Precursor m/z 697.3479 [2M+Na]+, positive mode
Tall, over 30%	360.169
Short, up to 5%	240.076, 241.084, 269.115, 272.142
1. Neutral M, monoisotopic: 337.1790
2. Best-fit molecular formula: C20H23N3O2
3. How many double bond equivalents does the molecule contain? 11
4. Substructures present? amide; benzene ring; pyrimidine
5. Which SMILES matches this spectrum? C12CCC(C1)C(Cc1ccccc1)(C(=O)Nc1ccn(C)c(=O)n1)C2
6. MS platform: Bruker timsTOF Pro 2
7. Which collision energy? stepped 20/40/60 eV
8. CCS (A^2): 259.6
